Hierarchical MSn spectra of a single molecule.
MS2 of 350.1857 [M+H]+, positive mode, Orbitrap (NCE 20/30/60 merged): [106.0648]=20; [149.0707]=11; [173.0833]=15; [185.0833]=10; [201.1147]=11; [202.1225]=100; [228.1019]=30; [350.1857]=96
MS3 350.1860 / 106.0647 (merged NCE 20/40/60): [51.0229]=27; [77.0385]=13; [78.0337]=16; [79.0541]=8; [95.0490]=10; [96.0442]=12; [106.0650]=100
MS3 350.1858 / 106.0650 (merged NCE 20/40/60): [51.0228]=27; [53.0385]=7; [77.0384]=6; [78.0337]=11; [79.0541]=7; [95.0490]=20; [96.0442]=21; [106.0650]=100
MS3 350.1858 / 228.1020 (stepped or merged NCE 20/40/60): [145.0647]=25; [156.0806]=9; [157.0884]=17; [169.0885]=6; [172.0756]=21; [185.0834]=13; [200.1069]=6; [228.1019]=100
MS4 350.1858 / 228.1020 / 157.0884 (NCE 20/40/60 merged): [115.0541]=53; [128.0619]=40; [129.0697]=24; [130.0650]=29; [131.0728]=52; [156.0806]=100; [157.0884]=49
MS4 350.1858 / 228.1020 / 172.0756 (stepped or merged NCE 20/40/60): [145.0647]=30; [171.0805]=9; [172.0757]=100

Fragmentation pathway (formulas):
C21H24N3O2+, minus C14H16N2O2 gives C7H8N+
C21H24N3O2+, minus C14H16N2O2 gives C7H8N+
C21H24N3O2+, minus C7H10N2 gives C14H14NO2+, minus C3H3O2 gives C11H11N+
C21H24N3O2+, minus C7H10N2 gives C14H14NO2+, minus C3H4O gives C11H10NO+
- What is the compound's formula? C21H23N3O2
- SMILES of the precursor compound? CCn1cc(-c2ccc(OC)cc2)cc1C(=O)NC(C)c1cccnc1
- Known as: 1-ETHYL-4-(4-METHOXYPHENYL)-N-[1-(PYRIDIN-3-YL)ETHYL]-1H-PYRROLE-2-CARBOXAMIDE
